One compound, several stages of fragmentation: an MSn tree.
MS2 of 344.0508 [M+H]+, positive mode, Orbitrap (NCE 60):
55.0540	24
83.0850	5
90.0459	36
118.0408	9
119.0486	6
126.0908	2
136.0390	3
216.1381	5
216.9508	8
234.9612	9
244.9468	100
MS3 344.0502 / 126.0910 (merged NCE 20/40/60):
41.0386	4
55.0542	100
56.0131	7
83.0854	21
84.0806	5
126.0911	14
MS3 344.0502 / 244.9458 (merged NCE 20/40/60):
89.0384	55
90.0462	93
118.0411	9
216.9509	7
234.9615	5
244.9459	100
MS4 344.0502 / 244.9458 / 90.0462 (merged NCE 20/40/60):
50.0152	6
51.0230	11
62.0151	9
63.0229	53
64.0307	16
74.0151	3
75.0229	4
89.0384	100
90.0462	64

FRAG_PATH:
C14H19INO+, minus C7H7I gives C7H12NO+
C14H19INO+, minus C6H13N gives C8H6IO+, minus CIO gives C7H6+
FORMULA: C14H18INO
SMILES: Cc1ccc(C(=O)N2CCC(C)CC2)cc1I
NAME: 1-(3-iodo-4-methylbenzoyl)-4-methylpiperidine
